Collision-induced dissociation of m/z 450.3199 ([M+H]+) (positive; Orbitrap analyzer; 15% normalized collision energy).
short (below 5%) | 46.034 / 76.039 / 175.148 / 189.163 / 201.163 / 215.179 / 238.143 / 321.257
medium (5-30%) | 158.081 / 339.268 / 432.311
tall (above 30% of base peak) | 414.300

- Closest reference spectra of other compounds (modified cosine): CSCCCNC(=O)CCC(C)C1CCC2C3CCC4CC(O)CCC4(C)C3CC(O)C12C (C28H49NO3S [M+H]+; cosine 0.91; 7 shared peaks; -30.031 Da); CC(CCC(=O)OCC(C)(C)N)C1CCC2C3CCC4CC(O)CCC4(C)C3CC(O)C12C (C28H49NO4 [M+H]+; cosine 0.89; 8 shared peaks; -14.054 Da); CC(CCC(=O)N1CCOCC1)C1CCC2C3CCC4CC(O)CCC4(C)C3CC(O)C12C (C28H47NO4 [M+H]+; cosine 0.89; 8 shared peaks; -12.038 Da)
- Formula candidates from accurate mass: C21H44ClN5O3 (-1.4 ppm), C30H43NS (+2.2 ppm), C26H43NO5 (-3.3 ppm), C27H41F2NO2 (+4.6 ppm); 14 CHNOPSFCl formulas within 5 ppm
- What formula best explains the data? C26H43NO5
- Molecular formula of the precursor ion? C26H44NO5+
- Identify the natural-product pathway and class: Terpenoids / Steroids / Cholane steroids
- Structure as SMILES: CC(CCC(=O)NCC(=O)O)C1CCC2C3C(O)CC4CC(O)CCC4(C)C3CCC12C
- Natural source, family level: Hominidae
